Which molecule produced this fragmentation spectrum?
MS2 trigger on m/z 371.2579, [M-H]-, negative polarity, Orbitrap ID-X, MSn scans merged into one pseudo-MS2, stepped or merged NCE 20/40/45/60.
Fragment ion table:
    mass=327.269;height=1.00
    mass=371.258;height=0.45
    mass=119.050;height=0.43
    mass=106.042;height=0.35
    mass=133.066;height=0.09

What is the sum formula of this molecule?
C24H36O3
Name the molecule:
Ginkgolic acid 17:2
Please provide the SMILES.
CCCCCC=CCC=CCCCCCCCc1cccc(O)c1C(=O)O
Natural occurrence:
Spondias mombin
